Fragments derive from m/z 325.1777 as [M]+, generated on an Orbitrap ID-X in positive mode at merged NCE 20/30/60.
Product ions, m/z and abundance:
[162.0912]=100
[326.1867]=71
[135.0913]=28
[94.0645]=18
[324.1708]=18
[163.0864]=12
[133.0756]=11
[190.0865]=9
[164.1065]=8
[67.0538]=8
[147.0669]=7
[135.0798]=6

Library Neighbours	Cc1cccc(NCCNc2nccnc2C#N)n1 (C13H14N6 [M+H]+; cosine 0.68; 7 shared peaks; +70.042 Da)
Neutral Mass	325.1790
Formula	C19H23N3O2
Fragments	324.1708 C19H22N3O2+, 163.0864 C9H11N2O+, 162.0912 C10H12NO+, 135.0913 C8H11N2+, 94.0645 C6H8N+
Groups	amide, methoxy, benzene ring, imidazole
Smiles	COc1ccc2c(c1)CCN(C(=O)C1CCc3nc(C)[nH]c3C1)C2
